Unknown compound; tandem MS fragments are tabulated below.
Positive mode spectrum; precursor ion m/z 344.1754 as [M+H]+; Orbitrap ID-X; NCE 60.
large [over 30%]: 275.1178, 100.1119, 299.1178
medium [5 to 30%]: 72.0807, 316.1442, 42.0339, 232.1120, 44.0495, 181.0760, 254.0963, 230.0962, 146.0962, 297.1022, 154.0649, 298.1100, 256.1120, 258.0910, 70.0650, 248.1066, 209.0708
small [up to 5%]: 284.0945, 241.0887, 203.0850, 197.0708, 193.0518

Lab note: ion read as [M+H]+, so M = 344.1754 - 1.0073 = 343.1681 Da.
5 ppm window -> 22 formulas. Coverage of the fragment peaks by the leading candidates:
C12H19F2N9O +0.2 ppm, 92%
C14H22F5N3O -0.5 ppm, 90%
C22H21N3O -1.0 ppm, 98%
Fragment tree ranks C22H21N3O first (-1.0 ppm, RDBE 14).
Fragment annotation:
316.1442 C20H18N3O+, loss of ethylene (C2H4)
299.1178 C20H15N2O+, loss of C2H7N
275.1178 C18H15N2O+, loss of C4H7N
72.0807 C4H10N+, loss of C18H12N2O
42.0339 C2H4N+, loss of C20H18N2O
Explained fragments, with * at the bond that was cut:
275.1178 *c1ccc(-c2ncc(C(N)=O)cc2-c2ccccc2)cc1
72.0807 *C1(N)CCC1
Answer: AZD-26; C22H21N3O; NC(=O)c1cnc(-c2ccc(C3(N)CCC3)cc2)c(-c2ccccc2)c1
